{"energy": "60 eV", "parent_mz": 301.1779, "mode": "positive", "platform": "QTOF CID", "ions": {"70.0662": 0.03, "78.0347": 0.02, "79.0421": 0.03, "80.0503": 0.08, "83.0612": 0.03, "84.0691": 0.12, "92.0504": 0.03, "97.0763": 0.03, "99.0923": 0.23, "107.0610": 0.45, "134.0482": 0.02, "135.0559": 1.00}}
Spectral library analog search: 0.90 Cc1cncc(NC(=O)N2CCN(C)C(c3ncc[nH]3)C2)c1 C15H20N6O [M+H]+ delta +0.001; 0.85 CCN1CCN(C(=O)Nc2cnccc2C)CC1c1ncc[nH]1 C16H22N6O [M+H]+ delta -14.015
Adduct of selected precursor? [M+H]+
Formula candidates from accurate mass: C15H20N6O (+2.5 ppm), C15H28N2S2 (+4.1 ppm), C17H26F2S (-5.7 ppm); 22 CHNOPSFCl formulas within 10 ppm
Which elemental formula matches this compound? C15H20N6O
Ion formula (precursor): C15H21N6O+
Exercise: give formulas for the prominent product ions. 135.0559 C7H7N2O+; 107.0610 C6H7N2+; 99.0923 C5H11N2+
Translate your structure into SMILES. Cc1ccncc1NC(=O)N1CCN(C)C(c2ncc[nH]2)C1
Which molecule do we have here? 3-(1H-imidazol-2-yl)-4-methyl-N-(4-methylpyridin-3-yl)piperazine-1-carboxamide
